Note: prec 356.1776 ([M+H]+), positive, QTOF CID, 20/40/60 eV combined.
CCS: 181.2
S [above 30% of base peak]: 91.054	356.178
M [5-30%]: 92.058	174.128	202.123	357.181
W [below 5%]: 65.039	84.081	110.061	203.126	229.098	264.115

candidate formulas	C11H24F2N7O2P (+1.7 ppm), C20H22FN3O2 (+2.0 ppm), C15H23ClFN7 (+4.4 ppm), C10H26FN9S2 (-9.4 ppm), C16H18FN9 (+9.6 ppm); 48 CHNOPSFCl formulas within 10 ppm
formula	C20H22FN3O2
rdbe	11
smiles	NC(=O)c1ccc(F)c(NC(=O)C2CCCN(Cc3ccccc3)C2)c1
name	1-benzyl-N-(5-carbamoyl-2-fluorophenyl)piperidine-3-carboxamide
